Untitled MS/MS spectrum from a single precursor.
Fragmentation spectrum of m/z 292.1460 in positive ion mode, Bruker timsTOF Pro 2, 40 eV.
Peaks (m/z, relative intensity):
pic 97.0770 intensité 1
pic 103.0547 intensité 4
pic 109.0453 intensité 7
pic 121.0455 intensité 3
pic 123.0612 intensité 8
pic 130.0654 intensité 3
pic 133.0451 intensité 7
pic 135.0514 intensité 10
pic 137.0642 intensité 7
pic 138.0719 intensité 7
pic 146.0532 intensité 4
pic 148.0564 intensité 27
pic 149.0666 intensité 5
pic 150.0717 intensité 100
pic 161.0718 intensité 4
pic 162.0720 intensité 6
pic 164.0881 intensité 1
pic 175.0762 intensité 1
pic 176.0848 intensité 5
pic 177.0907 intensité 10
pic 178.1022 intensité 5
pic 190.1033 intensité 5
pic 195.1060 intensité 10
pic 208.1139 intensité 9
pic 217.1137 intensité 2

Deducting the [M+H]+ adduct from the precursor gives 292.1460 - 1.0073 = 291.1387 Da.
Against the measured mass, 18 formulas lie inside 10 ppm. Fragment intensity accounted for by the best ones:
C15H18FN3O2 +1.4 ppm, 89%
C8H15F2N9O +6.7 ppm, 83%
C13H17F4N3 +9.8 ppm, 56%
Fragment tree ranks C15H18FN3O2 first (+1.4 ppm, RDBE 8).
Here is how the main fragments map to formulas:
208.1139 C12H15FNO+, loss of C3H4N2O
195.1060 C11H14FNO+, loss of C4H5N2O
150.0717 C9H9FN+, loss of C6H10N2O2
148.0564 C9H7FN+, loss of C6H12N2O2
137.0642 C8H8FN+, loss of C7H11N2O2
123.0612 C8H8F+, loss of C7H11N3O2
109.0453 C7H6F+, loss of C8H13N3O2; fluorobenzyl
Rough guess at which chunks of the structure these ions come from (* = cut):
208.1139 *CN1CC(C)OC(c2ccc(F)cc2)C1
195.1060 *N1CC(C)OC(c2ccc(F)cc2)C1
123.0612 *CC(*)c1ccc(F)cc1
109.0453 *C(*)c1ccc(F)cc1
Compound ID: 2-(4-fluorophenyl)-6-methyl-4-[(4-methyl-1,2,5-oxadiazol-3-yl)methyl]morpholine; molecular formula C15H18FN3O2; SMILES Cc1nonc1CN1CC(C)OC(c2ccc(F)cc2)C1
